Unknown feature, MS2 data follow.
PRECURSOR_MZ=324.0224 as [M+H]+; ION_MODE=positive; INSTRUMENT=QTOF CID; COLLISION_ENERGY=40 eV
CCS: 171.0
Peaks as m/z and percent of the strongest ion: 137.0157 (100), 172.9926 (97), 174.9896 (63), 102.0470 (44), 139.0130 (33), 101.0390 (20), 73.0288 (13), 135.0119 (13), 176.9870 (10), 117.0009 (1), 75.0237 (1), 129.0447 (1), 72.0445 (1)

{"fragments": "172.9926 C8H7Cl2+, 137.0157 C8H6Cl+, 135.0119 C4H7O3S+, 102.0470 C8H6+, 101.0390 C8H5+", "formula": "C12H15Cl2NO3S", "groups": "amide, benzene ring, aryl chloride", "smiles": "C(CC(=O)NC(C)c1cccc(Cl)c1Cl)S(C)(=O)=O"}
